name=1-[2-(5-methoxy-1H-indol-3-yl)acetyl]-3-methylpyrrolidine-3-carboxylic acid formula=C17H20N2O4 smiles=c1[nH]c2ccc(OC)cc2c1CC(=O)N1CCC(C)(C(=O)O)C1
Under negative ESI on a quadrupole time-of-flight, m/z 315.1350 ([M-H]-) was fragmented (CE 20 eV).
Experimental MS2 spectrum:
- MAJOR, >30%: 315.1361 [C17H19N2O4-] 128.0719 [C6H10NO2-]
- MODERATE, 5-30%: 271.1446 [C16H19N2O2-] 186.0560 [C11H8NO2-]
- MINOR, <5%: 256.1215 [C15H16N2O2-]
